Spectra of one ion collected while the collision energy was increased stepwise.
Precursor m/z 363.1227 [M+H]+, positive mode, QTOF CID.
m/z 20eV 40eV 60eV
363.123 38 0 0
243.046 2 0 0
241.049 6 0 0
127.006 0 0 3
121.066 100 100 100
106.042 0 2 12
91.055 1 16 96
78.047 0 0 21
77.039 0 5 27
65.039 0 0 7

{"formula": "C17H19ClN4O3", "smiles": "COc1cccc(CNC(=O)c2nc(N3CCOCC3)ncc2Cl)c1", "name": "5-chloro-N-[(3-methoxyphenyl)methyl]-2-(morpholin-4-yl)pyrimidine-4-carboxamide"}
